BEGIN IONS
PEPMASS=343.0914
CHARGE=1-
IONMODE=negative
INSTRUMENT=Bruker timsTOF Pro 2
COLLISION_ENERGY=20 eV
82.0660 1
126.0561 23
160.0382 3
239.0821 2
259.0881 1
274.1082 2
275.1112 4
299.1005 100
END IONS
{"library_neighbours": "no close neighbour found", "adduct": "[M-H]-", "candidate_formulas": "C15H15F3N2O4 (+0.8 ppm), C13H17F5N2OS (+1.5 ppm), C12H24O7S2 (+6.8 ppm), C15H21ClN2O3S (+7.4 ppm); 95 CHNOPSFCl formulas within 10 ppm", "formula": "C15H15F3N2O4", "groups": "carboxylic acid; amide; lactam; benzene ring; trifluoromethyl", "name": "2-methyl-2-({2-oxo-1-[2-(trifluoromethyl)phenyl]pyrrolidin-3-yl}carbamoyl)acetic acid", "smiles": "FC(F)(F)c1ccccc1N1CCC(NC(=O)C(C)C(=O)O)C1=O"}
